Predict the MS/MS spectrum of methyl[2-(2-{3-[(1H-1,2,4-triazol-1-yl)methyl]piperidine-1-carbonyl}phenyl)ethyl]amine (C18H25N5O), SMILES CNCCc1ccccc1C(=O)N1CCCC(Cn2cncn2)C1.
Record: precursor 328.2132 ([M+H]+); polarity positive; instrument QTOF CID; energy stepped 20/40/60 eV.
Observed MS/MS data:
above 30% of base peak: 167.129 328.214 162.092 297.171 131.049 103.055 144.081 105.070
